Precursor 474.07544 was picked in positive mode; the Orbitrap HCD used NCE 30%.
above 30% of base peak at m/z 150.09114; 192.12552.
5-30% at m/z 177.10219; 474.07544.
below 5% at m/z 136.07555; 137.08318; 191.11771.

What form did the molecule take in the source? [M+H]+. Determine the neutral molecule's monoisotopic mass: 473.0691. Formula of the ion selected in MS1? C19H19F3N3O4S2+. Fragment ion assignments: 192.12552 C11H16N2O+, 177.10219 C10H13N2O+, 150.09114 C9H12NO+. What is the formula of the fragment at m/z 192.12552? C11H16N2O+. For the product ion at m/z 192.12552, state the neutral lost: C8H3F3NO3S2. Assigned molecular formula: C19H18F3N3O4S2. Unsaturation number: 11. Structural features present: methoxy; aniline nitrogen; sulfonamide; benzene ring; piperazine; thiophene; trifluoromethyl. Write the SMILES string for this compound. COc1cccc(N2CCN(S(=O)(=O)c3cc(-c4cc(C(F)(F)F)on4)cs3)CC2)c1. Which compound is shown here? 1-(3-METHOXYPHENYL)-4-({4-[5-(TRIFLUOROMETHYL)-1,2-OXAZOL-3-YL]THIOPHEN-2-YL}SULFONYL)PIPERAZINE.
